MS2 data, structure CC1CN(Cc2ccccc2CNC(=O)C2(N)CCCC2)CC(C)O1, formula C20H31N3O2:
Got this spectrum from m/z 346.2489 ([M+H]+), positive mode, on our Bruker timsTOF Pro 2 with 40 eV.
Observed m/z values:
84.0820 542
91.0555 41
93.0711 39
95.0502 71
105.0711 151
118.0662 87
119.0510 122
120.0818 385
146.0610 44
148.0764 58
184.1136 43
186.1286 999
196.1130 21
203.1549 216
213.1395 45
214.1261 47
218.1550 285
231.1497 40
235.1816 32
346.2508 62
Collision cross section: 184.2
